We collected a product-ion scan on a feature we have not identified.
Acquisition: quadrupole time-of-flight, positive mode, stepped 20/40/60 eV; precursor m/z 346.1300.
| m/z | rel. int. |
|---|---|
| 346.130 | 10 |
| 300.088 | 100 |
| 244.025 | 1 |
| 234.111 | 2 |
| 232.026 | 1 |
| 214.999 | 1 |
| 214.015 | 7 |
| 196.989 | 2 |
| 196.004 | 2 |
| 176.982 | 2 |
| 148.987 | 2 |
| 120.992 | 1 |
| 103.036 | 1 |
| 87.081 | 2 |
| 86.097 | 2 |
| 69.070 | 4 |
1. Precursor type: [M+H]+
2. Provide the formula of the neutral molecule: C13H22F3NO4S
3. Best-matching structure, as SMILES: CCOCC(NC(=O)C1CS(=O)(=O)CC1C(F)(F)F)C(C)C
